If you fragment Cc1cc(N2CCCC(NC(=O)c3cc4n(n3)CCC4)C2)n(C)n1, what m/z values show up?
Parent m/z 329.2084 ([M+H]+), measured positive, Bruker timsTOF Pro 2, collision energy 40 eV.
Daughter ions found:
83.060 40 C4H7N2+
109.076 63 C6H9N2+
110.072 188 C5H8N3+
122.072 76 C6H8N3+
124.087 134 C6H10N3+
134.071 21 C7H8N3+
135.056 594 C7H7N2O+
136.087 29 C7H10N3+
137.107 31 C8H13N2+
147.092 24 C9H11N2+
150.103 113 C8H12N3+
163.111 61
178.134 999 C10H16N3+
218.129 47 C12H16N3O+
329.209 41 C17H25N6O+
Ion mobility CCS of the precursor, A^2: 181.1
